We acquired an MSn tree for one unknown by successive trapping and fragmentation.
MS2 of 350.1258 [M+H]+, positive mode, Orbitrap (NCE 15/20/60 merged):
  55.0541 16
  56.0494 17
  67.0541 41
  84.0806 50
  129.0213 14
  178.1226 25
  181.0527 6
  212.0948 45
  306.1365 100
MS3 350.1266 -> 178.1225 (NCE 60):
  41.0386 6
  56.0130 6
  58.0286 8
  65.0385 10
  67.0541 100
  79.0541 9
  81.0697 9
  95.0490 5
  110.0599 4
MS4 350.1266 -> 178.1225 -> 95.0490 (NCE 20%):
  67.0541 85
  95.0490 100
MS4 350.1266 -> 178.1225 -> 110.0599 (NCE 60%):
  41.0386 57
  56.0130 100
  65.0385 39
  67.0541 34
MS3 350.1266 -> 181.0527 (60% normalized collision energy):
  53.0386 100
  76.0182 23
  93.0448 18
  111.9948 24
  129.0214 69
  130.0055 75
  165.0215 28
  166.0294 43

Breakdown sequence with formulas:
C17H21ClN3O3+ -(C6H5ClN2O2)-> C11H16NO+ -(C5H9N)-> C6H7O+
C17H21ClN3O3+ -(C6H5ClN2O2)-> C11H16NO+ -(C5H8)-> C6H8NO+
C17H21ClN3O3+ -(C8H11NO3)-> C9H10ClN2+
- Best-fit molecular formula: C17H20ClN3O3
- Structure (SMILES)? O=C(O)C1(C(=O)N2CCC(Nc3ncccc3Cl)CC2)CC=CC1
